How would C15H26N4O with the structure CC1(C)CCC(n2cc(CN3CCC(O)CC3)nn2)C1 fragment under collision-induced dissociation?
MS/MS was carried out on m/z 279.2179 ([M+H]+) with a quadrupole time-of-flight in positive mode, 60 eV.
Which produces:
{[153.1032,15%] | [150.1283,18%] | [135.0928,19%] "C8H11N2+" | [134.0976,17%] | [120.0813,32%] | [114.0918,66%] "C6H12NO+" | [106.0657,31%] | [96.0813,18%] "C6H10N+" | [94.0657,100%] "C6H8N+" | [93.0708,17%] | [93.0579,60%] | [91.0548,51%] | [83.0616,17%] | [82.0660,17%] "C5H8N+" | [80.0505,65%] "C5H6N+" | [79.0551,32%] "C6H7+" | [78.0345,16%] | [77.0396,41%] "C6H5+" | [67.0554,38%] "C5H7+" | [65.0397,22%] "C5H5+"}
CCS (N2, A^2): 176.5
